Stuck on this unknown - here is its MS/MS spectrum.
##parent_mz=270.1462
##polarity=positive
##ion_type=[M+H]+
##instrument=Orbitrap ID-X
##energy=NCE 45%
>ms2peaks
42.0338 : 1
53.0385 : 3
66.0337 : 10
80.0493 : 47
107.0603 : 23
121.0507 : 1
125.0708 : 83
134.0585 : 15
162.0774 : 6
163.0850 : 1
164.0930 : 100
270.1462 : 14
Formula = C13H15N7
Smiles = n1(Cc2cnc(C)cn2)cnc2c(N(C)C)ncnc21
